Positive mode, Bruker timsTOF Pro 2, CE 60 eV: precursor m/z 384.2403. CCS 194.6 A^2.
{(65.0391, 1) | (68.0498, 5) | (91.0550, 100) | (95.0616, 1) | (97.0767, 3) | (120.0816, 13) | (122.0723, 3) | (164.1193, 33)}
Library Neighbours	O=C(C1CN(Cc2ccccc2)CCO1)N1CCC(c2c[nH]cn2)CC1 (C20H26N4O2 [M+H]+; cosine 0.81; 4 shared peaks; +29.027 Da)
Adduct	[M+H]+
Formula	C21H29N5O2
Fragments	164.1193 C9H14N3+; 120.0816 C8H10N+; 91.0550 C7H7+
Smiles	CC(=O)N(CCC(=O)NC1CCCn2nc(C(C)C)nc21)Cc1ccccc1
